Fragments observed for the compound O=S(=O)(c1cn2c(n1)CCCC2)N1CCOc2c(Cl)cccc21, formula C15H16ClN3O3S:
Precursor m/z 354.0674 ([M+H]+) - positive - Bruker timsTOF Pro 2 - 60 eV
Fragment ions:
169.030 (39)
168.021 (18) [C8H7ClNO+]
154.006 (100) [C7H5ClNO+]
141.010 (8) [C7H6ClO+]
140.026 (4) [C7H7ClN+]
134.060 (16) [C8H8NO+]
126.995 (7) [C6H4ClO+]
122.084 (5) [C7H10N2+]
116.050 (5) [C8H6N+]
106.066 (8) [C7H8N+]
99.000 (7) [C5H4Cl+]
82.066 (8)
Collision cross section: 172.2
